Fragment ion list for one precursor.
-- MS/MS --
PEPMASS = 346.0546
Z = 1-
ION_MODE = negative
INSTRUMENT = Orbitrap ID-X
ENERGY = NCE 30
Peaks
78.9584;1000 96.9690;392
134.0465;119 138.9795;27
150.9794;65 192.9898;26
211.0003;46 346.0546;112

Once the [M-H]- adduct is accounted for, M = 346.0546 + 1.0073 = 347.0619 Da.
51 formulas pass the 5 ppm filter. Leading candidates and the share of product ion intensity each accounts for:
C10H17ClF2N3O4P +1.6 ppm, 98%
C8H16F2N5O4PS -2.9 ppm, 100%
C10H14N5O7P -3.5 ppm, 100%
C8H13F3N5O5P +3.6 ppm, 100%
Coverage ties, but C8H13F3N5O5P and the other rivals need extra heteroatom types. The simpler C10H14N5O7P is right (-3.5 ppm; RDBE 7).
Assign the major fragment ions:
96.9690 H2O4P-, loss of C10H11N5O3; dihydrogen phosphate
78.9584 O3P-, loss of C10H13N5O4; metaphosphate
The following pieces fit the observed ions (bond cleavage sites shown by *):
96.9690 *OP(=O)(O)O
78.9584 *P(=O)(O)O
Name: 5'-adenylic acid; Formula: C10H14N5O7P; SMILES: Nc1ncnc2c1ncn2C1OC(COP(=O)(O)O)C(O)C1O
Predicted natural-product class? Carbohydrates; Nucleosides; Purine nucleos(t)ides
